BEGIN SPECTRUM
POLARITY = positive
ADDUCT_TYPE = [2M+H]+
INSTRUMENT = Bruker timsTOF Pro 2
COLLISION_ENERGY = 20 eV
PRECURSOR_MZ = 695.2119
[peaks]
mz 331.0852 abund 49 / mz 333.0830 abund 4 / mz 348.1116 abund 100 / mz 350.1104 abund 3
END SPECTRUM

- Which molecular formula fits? C17H18ClN3O3
- SMILES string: CN(C(=O)c1ccc(CN)o1)C1CCN(c2ccccc2Cl)C1=O
- What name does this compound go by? 5-(aminomethyl)-N-[1-(2-chlorophenyl)-2-oxopyrrolidin-3-yl]-N-methylfuran-2-carboxamide
